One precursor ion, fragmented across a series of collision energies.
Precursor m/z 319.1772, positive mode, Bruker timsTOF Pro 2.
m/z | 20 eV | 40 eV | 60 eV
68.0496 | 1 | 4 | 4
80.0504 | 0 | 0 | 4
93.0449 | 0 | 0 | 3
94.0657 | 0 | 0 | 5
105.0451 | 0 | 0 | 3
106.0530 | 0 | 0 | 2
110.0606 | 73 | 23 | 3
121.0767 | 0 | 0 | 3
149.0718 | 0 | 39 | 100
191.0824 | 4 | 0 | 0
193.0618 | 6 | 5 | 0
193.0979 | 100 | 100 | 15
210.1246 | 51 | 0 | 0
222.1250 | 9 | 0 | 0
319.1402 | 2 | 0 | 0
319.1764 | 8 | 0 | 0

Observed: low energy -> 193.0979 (C10H13N2O2+) base peak; high energy -> 149.0718 (C8H9N2O+) base peak.
Precursor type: [M+H]+. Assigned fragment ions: 210.1246 C10H16N3O2+; 193.0979 C10H13N2O2+; 149.0718 C8H9N2O+; 110.0606 C6H8NO+. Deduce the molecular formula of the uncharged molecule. C16H22N4O3. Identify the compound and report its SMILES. Cc1noc(C)c1CNC(=O)c1nn(C)c2c1CC(C)OC2C.
